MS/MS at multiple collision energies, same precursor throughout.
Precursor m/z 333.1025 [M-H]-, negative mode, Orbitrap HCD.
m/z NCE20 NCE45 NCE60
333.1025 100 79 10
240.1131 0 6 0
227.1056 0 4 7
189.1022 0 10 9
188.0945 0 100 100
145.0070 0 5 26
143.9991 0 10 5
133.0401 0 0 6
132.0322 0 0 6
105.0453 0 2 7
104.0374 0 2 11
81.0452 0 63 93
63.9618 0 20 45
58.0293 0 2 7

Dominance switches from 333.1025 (C15H17N4O3S-) to 188.0945 (C11H12N2O-) across the collision energy range.
Question: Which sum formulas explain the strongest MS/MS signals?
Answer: 189.1022 C11H13N2O-; 188.0945 C11H12N2O-; 145.0070 C4H5N2O2S-; 143.9991 C4H4N2O2S-; 104.0374 C6H4N2-; 81.0452 C4H5N2-; 63.9618 O2S-
Question: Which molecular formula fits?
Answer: C15H18N4O3S
Question: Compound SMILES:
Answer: Cn1cc(S(=O)(=O)Nc2ccc(N3CCCCC3=O)cc2)cn1
